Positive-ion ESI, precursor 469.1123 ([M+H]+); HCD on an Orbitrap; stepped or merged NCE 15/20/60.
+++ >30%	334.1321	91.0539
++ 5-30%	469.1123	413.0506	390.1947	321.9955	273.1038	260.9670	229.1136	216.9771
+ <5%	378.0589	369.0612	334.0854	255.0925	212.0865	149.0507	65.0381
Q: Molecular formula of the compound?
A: C21H26BrFN2O4
Q: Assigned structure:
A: CC(C)(C)OC(=O)Nc1cc(Br)c(NCC(O)COCc2ccccc2)cc1F
